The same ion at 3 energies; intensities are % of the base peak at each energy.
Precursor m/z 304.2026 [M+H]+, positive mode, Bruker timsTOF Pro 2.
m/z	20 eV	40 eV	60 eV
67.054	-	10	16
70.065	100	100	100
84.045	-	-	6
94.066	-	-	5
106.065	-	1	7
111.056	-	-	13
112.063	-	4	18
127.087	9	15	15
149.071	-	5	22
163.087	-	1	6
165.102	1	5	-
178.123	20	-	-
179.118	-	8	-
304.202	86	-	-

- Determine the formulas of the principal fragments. 178.123 C11H16NO+; 149.071 C8H9N2O+; 127.087 C6H11N2O+; 112.063 C5H8N2O+; 111.056 C5H7N2O+; 70.065 C4H8N+; 67.054 C5H7+
- Molecular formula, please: C17H25N3O2
- Elucidated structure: COc1c(C2CCCN2C(=O)CC2C=CCC2)c(C)nn1C
- Identified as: 2-(cyclopent-2-en-1-yl)-1-[2-(5-methoxy-1,3-dimethyl-1H-pyrazol-4-yl)pyrrolidin-1-yl]ethan-1-one
